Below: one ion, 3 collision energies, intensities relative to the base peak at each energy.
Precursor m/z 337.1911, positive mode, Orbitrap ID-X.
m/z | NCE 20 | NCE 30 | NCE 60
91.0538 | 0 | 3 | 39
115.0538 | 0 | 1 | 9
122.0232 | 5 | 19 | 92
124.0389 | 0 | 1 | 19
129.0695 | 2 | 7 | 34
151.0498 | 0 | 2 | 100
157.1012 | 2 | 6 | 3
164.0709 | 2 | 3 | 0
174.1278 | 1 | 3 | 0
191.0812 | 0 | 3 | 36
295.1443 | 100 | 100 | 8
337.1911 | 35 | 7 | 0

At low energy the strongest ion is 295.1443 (C18H19N2O2+), but at high energy 151.0498 (C7H7N2O2+) outgrows it.
Q: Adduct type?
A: [M+H]+
Q: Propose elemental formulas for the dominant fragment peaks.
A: 295.1443 C18H19N2O2+, 191.0812 C10H11N2O2+, 151.0498 C7H7N2O2+, 129.0695 C10H9+, 124.0389 C6H6NO2+, 122.0232 C6H4NO2+, 91.0538 C7H7+
Q: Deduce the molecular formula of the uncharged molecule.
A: C21H24N2O2
Q: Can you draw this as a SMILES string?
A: O(c1ccc(C(=O)N2CC3(CC(c4ccccc4)C3)C2)cn1)C(C)C
